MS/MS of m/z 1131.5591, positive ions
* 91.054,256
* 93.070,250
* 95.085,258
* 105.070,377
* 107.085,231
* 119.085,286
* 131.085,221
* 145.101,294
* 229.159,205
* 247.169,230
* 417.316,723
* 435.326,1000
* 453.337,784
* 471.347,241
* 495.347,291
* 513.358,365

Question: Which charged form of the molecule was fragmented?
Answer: [M+H]+
Question: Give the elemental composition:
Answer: C55H86O24
Question: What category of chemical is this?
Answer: Lipids and lipid-like molecules > Prenol lipids > Terpene glycosides
Question: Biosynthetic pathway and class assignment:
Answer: Terpenoids; Triterpenoids
Question: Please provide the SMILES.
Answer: C1(C)(C)CC2C3=CCC4C5(C)CCC(OC6OC(C(=O)O)C(OC7OC(CO)C(O)C(O)C7O)C(O)C6OC6OC(CO)C(O)C(O)C6O)C(C)(CO)C5CCC4(C)C3(C)CC(O)C2(COC(C)=O)C(O)C1OC(=O)C(C)=CC
Question: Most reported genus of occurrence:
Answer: Aesculus
Question: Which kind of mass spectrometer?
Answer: Orbitrap ID-X, MSn scans merged into one pseudo-MS2
Question: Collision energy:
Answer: NCE 15/20/40/60 merged
